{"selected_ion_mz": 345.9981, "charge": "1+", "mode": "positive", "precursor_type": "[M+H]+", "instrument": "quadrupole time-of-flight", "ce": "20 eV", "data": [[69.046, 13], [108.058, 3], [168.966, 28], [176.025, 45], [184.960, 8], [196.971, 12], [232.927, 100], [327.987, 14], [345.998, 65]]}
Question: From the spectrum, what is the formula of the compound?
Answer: C10H12BrN5O2S
Question: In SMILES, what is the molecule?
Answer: Cc1ccc(S(=O)(=O)NCc2nnn(C)n2)c(Br)c1
